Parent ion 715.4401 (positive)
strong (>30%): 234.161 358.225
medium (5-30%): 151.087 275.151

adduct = [2M+H]+
formula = C19H27N5O2
rdbe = 9
smiles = CC(C)(C)c1cc(C(=O)N2CCCCC2c2nnc(C3CCC3)o2)[nH]n1
instrument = Bruker timsTOF Pro 2
collision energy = 40 eV
ccs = 274.2
